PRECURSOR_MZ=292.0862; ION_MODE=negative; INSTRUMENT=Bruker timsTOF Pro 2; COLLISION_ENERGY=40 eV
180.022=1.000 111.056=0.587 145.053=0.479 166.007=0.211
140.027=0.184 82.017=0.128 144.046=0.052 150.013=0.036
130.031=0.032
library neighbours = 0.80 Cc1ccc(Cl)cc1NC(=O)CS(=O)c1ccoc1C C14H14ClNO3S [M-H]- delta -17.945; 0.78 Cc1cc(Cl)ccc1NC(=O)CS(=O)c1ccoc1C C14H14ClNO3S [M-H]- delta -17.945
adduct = [M-H]-
candidate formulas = C14H16ClN3O2 (+1.3 ppm), C10H14F3N5S (+4.4 ppm), C9H16ClF4N3O (+5.7 ppm), C7H18F2N3O5P (-5.9 ppm), C7H12F5N5O2 (+8.1 ppm); 38 CHNOPSFCl formulas within 10 ppm
formula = C14H16ClN3O2
fragments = 180.022 C9H7ClNO-; 166.007 C8H5ClNO-; 144.046 C9H6NO-; 140.027 C7H7ClN-; 111.056 C5H7N2O-
smiles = CCn1cc(OCC(=O)Nc2cc(Cl)ccc2C)cn1
name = N-(5-chloro-2-methylphenyl)-2-[(1-ethyl-1H-pyrazol-4-yl)oxy]acetamide
